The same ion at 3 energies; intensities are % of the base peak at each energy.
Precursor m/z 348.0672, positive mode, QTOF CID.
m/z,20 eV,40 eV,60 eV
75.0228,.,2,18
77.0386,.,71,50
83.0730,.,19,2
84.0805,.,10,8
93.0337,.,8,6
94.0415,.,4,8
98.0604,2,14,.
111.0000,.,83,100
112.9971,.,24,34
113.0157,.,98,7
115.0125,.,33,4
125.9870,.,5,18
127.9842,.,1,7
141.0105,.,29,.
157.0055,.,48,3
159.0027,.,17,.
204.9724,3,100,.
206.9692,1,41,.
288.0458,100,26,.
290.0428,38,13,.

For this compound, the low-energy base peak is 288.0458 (C12H15ClNO3S+) and the high-energy base peak is 111.0000 (C6H4Cl+).
1. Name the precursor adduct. [M+H]+
2. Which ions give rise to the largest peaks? 288.0458 C12H15ClNO3S+; 204.9724 C7H6ClO3S+; 141.0105 C7H6ClO+; 113.0157 C6H6Cl+; 111.0000 C6H4Cl+; 98.0604 C5H8NO+; 83.0730 C5H9N+; 77.0386 C6H5+
3. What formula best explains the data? C14H18ClNO5S
4. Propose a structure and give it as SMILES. C1CCC(C(=O)OC)N(S(=O)(=O)c2cc(Cl)ccc2OC)C1
